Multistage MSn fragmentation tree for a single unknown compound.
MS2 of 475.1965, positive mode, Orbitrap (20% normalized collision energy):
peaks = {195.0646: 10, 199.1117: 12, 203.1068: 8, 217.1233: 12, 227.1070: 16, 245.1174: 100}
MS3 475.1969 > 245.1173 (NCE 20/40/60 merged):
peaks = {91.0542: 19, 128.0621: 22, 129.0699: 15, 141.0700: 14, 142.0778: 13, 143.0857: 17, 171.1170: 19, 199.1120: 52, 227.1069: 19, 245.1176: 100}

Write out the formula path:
C25H31O9+ -(C10H14O6)-> C15H17O3+
{"adduct": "[M+H]+", "formula": "C25H30O9", "smiles": "C(CO)=C(C)C(=O)OCC(=CCO)C(=O)OC1CC(=C)C2CC(=O)C(C)C2C2OC(=O)C(=C)C12", "reported_from": "Perityle vaseyi, Perityle emoryi"}
